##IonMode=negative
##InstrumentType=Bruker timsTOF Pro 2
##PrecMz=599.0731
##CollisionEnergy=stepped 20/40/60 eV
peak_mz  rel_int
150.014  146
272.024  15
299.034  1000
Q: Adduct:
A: [2M-H]-
Q: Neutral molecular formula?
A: C10H7F3N6S
Q: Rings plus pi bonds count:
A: 9
Q: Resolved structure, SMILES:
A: FC(F)(F)c1n[nH]c(CNc2ncnc3sccc23)n1
